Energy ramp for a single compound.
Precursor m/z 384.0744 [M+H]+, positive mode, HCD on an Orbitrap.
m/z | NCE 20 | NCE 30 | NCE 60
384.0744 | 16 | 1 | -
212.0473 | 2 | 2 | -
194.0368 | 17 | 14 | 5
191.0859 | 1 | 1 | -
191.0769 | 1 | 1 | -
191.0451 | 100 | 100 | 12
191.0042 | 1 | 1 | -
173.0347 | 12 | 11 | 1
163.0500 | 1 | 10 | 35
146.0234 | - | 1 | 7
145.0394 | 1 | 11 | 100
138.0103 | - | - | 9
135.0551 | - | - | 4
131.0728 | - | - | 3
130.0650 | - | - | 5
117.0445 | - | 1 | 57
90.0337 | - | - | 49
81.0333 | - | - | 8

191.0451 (C9H7N2O3+) is most intense at low collision energy but is overtaken by 145.0394 (C8H5N2O+) at high collision energy.
- Which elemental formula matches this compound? C19H14ClN3O4
- Canonical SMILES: O=C(OC1CCN(c2ccccc2Cl)C1=O)c1n[nH]c(=O)c2ccccc12
